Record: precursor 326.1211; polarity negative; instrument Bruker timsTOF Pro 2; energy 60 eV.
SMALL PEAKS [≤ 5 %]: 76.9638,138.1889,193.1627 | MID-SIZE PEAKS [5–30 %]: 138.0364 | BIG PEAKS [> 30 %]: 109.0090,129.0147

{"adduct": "[M-H]-", "neutral_mass": "327.1282", "formula": "C16H19F2NO4", "precursor_ion": "C16H18F2NO4-", "fragments": "138.0364 C7H5FNO-; 109.0090 C6H2FO-", "smiles": "O=C(O)CC1CCCN(C(=O)COc2ccc(F)cc2F)CC1", "name": "2-{1-[2-(2,4-difluorophenoxy)acetyl]azepan-4-yl}acetic acid"}
